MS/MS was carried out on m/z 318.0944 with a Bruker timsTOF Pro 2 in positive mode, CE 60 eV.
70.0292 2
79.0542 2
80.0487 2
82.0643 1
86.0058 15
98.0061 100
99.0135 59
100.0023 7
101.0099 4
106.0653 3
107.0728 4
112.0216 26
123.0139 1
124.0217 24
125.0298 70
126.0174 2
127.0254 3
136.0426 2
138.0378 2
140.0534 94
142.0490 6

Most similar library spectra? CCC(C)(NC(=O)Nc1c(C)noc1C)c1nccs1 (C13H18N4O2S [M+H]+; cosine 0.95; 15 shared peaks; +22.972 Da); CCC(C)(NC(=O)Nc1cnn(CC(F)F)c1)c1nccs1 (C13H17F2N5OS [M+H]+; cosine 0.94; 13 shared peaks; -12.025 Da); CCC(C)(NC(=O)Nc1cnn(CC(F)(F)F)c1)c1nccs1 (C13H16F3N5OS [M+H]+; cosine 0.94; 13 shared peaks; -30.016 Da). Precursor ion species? [M+H]+. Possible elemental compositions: C12H19N3O3S2 (+1.1 ppm), C15H15F4NS (+3.1 ppm), C23H11NO (+9.6 ppm); 58 CHNOPSFCl formulas within 10 ppm. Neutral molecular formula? C12H19N3O3S2. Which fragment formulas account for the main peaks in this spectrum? 140.0534 C7H10NS+; 125.0298 C6H7NS+; 124.0217 C6H6NS+; 112.0216 C5H6NS+; 86.0058 C3H4NS+. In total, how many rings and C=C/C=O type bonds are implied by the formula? 5. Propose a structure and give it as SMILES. CCC(C)(NC(=O)N1CCS(=O)(=O)CC1)c1nccs1.
